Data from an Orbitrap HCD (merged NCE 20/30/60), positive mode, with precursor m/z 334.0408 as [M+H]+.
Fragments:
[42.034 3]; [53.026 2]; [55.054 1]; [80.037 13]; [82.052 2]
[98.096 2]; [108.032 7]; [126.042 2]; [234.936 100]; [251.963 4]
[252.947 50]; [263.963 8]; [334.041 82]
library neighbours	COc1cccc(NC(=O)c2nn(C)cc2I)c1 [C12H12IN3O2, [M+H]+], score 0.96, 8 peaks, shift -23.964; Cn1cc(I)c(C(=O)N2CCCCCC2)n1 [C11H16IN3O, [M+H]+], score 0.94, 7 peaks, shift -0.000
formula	C11H16IN3O
precursor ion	C11H17IN3O+
smiles	CC1CCCCN1C(=O)c1nn(C)cc1I
name	(4-iodo-1-methyl-1H-pyrazol-3-yl)(2-methylpiperidin-1-yl)methanone
